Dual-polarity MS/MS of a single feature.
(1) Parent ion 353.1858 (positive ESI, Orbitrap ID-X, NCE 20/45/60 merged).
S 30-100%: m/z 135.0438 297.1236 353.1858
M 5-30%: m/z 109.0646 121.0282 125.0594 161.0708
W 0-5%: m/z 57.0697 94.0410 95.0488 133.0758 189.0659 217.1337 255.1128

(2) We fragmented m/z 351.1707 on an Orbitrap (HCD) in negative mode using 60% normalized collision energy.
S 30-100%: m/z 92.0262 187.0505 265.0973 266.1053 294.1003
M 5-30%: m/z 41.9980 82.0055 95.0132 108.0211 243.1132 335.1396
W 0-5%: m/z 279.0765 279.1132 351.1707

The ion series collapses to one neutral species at 352.1785 from 353.1858 as [M+H]+; 352.1780 from 351.1707 as [M-H]-.
Q: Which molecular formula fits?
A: C21H24N2O3
Q: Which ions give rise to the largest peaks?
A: from the [M-H]- precursor, 294.1003 C17H14N2O3-, 266.1053 C16H14N2O2-, 265.0973 C16H13N2O2-, 187.0505 C10H7N2O2-, 92.0262 C6H4O-
Q: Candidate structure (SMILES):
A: COc1cccc(C(=O)Nc2ccc3c(c2)CCC(=O)N3CC(C)C)c1
